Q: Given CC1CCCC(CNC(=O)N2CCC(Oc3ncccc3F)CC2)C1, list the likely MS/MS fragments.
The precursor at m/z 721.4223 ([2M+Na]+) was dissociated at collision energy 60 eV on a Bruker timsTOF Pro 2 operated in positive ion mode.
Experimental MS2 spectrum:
strong (>30%): 372.206 [C19H28FN3NaO2+]
medium (5-30%): 110.062 259.180 260.178
Collision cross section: 272.6
